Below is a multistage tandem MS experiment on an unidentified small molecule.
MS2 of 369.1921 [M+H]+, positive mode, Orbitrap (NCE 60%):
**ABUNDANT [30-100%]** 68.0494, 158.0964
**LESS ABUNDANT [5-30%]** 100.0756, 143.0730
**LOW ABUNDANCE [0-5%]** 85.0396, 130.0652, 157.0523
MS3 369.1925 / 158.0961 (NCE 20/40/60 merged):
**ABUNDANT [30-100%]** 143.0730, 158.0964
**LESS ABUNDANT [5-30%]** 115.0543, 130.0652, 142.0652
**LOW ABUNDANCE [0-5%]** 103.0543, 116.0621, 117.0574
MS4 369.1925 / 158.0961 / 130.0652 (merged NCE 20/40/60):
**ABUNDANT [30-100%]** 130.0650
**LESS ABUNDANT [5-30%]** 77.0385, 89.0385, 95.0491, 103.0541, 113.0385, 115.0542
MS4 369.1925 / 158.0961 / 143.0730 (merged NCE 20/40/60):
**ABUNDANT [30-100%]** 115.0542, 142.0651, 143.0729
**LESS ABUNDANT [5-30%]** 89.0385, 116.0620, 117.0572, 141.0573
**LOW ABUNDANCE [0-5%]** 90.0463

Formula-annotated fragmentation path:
C20H25N4O3+, minus C9H13N3O3 gives C11H12N+, minus C2H4 gives C9H8N+
C20H25N4O3+, minus C9H13N3O3 gives C11H12N+, minus CH3 gives C10H9N+
FORMULA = C20H24N4O3
SMILES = CCc1cccc2c(CC(=O)N3CC(OC)CC3c3nnc(C)o3)c[nH]c12
NAME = 2-(7-ethyl-1H-indol-3-yl)-1-[(2R,4S)-4-methoxy-2-(5-methyl-1,3,4-oxadiazol-2-yl)pyrrolidin-1-yl]ethan-1-one
